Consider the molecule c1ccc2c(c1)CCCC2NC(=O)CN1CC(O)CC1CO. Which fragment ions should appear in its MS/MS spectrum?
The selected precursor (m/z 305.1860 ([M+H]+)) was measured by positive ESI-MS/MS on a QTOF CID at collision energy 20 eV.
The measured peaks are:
175.1087  100 "C7H15N2O3+"
131.0866  83 "C10H11+"
305.1862  74 "C17H25N2O3+"
130.0872  40 "C6H12NO2+"
157.0976  5 "C7H13N2O2+"
112.0764  2 "C6H10NO+"
CCS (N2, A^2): 177.7
